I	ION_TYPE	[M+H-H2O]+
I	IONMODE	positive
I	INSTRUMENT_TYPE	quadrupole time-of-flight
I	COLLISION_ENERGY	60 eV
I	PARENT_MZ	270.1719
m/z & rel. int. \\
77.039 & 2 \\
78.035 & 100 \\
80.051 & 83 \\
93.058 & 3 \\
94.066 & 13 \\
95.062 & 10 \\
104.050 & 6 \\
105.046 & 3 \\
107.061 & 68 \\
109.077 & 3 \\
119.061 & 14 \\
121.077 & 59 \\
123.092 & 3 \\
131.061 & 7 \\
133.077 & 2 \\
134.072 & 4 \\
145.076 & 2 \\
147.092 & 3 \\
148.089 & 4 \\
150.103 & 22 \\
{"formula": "C15H21N5O", "smiles": "CCn1cc(C2OCCC2CNc2ncc(C)cn2)cn1"}
